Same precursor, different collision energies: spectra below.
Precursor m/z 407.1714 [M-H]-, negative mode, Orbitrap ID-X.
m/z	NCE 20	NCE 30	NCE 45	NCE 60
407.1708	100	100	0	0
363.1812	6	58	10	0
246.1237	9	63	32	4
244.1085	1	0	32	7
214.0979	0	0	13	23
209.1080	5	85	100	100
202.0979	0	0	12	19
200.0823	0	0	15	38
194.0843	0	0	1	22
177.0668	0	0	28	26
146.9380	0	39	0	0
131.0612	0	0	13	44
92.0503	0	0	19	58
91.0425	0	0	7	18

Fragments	363.1812 C21H23N4O2-; 246.1237 C13H16N3O2-; 244.1085 C13H14N3O2-; 214.0979 C12H12N3O-; 202.0979 C11H12N3O-; 200.0823 C11H10N3O-; 131.0612 C8H7N2-; 92.0503 C6H6N-
Formula	C22H24N4O4
Smiles	Cc1cc(C(C)Nc2ccccc2C(=O)O)c2nc(N3CCOCC3)cc(=O)n2c1
